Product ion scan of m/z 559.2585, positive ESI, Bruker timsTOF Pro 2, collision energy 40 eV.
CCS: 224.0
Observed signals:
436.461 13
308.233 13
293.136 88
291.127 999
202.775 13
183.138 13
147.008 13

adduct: [2M+Na]+
formula: C12H20N4OS
